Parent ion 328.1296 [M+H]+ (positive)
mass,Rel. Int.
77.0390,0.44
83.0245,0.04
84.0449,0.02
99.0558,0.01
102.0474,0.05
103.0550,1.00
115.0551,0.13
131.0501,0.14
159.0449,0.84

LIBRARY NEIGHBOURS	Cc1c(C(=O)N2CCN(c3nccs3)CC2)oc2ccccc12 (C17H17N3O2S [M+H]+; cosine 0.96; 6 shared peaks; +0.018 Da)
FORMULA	C17H17N3O4
DIAGNOSTIC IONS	77.0390 = phenyl
SMILES	Cc1nnc(C2CN(C(=O)c3oc4ccccc4c3C)CCO2)o1
INSTRUMENT	Bruker timsTOF Pro 2
COLLISION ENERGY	60 eV
CCS	173.7
